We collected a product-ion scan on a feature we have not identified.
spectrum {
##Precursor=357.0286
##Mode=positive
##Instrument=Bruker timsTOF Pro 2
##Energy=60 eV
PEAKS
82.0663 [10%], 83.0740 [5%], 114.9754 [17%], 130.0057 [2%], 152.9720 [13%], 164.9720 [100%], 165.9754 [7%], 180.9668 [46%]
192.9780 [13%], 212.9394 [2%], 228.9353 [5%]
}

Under [M+H]+, neutral M equals 357.0286 - 1.0073 = 356.0213 Da.
161 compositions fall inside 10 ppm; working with C12H12ClF3N2O3S (+1.1 ppm; RDBE 6).
Major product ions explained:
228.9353 C6HClF3O2S+, loss of C6H12N2O
164.9720 C6HClF3+, loss of C6H12N2O3S
83.0740 C5H9N+, loss of C7H4ClF3NO3S
82.0663 C5H8N+, loss of C7H5ClF3NO3S
These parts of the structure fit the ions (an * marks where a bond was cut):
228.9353 *S(=O)(=O)c1c(F)cc(F)c(Cl)c1F
164.9720 *c1c(F)cc(F)c(Cl)c1F
83.0740 *C1CCN(*)CC1
82.0663 *C1CCN(*)CC1
Assigned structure NC(=O)C1CCN(S(=O)(=O)c2c(F)cc(F)c(Cl)c2F)CC1; molecular formula C12H12ClF3N2O3S.
